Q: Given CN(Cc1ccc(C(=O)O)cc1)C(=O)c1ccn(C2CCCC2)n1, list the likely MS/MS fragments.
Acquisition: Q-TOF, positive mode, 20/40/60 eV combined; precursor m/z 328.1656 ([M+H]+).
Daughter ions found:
77.039 | 7 / 95.025 | 100 / 107.050 | 49 / 135.045 | 69 / 148.076 | 10 / 163.087 | 63 / 203.082 | 10 / 229.061 | 9 / 260.103 | 11 / 271.145 | 16 / 297.124 | 7 / 328.166 | 40
